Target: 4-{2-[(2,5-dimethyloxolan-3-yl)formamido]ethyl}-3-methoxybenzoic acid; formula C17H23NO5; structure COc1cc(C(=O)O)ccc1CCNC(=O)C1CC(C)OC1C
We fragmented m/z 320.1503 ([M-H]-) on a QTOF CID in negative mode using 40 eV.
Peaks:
98.0614	16	C5H8NO-
106.0427	25	C7H6O-
118.0417	17	C8H6O-
118.0659	4	C8H8N-
121.0653	3	C8H9O-
135.0688	40	C8H9NO-
142.0870	38	C7H12NO2-
150.0325	5	C8H6O3-
204.1029	5	C12H14NO2-
244.1343	3	C15H18NO2-
261.1380	100	C15H19NO3-
Collision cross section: 186.8
